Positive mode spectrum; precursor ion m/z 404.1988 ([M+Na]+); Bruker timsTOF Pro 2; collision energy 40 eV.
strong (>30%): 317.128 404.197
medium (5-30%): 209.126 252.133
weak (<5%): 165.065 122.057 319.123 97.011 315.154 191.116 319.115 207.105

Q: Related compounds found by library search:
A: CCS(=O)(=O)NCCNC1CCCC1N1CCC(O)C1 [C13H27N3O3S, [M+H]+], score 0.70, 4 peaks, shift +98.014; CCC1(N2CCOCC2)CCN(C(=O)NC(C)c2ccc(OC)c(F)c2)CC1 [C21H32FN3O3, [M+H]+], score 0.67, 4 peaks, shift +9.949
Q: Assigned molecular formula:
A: C19H31N3O3S
Q: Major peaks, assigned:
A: 317.128 C15H22N2NaO2S+, 252.133 C10H19N3NaO3+, 209.126 C9H18N2NaO2+, 165.065 C6H10N2NaO2+, 122.057 C5H9NNaO+
Q: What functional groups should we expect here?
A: amide, alcohol, urea, piperidine, thiophene
Q: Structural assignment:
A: CC(C)CC(NC(=O)N1CCCC(O)(CC(=O)N(C)C)C1)c1cccs1
